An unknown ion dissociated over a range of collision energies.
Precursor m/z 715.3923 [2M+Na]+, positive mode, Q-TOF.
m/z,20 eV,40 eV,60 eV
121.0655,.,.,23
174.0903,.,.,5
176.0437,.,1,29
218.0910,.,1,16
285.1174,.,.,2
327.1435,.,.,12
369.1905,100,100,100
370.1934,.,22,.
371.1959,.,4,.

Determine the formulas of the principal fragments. 369.1905 C18H26N4NaO3+, 327.1435 C15H20N4NaO3+, 218.0910 C9H13N3NaO2+, 176.0437 C6H7N3NaO2+, 121.0655 C8H9O+. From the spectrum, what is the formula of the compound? C18H26N4O3. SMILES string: COc1ccc(CN(C)C(=O)NCCCc2nc(C(C)C)no2)cc1.
